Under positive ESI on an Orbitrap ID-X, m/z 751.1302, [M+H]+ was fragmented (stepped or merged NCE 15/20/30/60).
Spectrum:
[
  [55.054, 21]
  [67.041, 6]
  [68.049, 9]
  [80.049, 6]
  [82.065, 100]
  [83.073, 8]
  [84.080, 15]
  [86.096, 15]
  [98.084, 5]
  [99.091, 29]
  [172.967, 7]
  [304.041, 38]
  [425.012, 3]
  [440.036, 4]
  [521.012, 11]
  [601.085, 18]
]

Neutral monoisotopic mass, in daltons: 750.1228. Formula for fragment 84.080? C5H10N+. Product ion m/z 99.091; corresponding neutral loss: C28H21Cl2F3N4O3S2. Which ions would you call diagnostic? 84.080 = tetrahydropyridinium (piperidine type). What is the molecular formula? C33H31Cl2F3N6O3S2. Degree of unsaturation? 19. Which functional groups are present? amide, sulfonamide, benzene ring, piperidine, pyrrolidine, thiophene, pyrazole. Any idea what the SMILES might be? O=C(NN1CCCCC1)c1nn(-c2ccc(Cl)cc2Cl)c(-c2ccc(C#Cc3ccc(C(F)(F)F)cc3)s2)c1CNS(=O)(=O)N1CCCC1. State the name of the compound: CB1-IN-1.
